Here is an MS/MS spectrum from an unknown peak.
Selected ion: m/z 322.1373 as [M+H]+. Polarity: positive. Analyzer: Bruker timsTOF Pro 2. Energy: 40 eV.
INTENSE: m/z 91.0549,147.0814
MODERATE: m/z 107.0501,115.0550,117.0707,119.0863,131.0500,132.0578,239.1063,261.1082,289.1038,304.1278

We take [M+H]+, so the intact neutral weighs 322.1373 - 1.0073 = 321.1300 Da.
Of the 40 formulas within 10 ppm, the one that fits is C16H17F2N3O2 (+3.6 ppm, RDBE 9).
Given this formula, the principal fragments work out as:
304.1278 C16H16F2N3O+, loss of water (H2O)
289.1038 C15H13F2N3O+, loss of CH5O
The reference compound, COc1cccc(C2(C(=O)Nc3ccn(CC(F)F)n3)CC2)c1, has the formula C16H17F2N3O2.
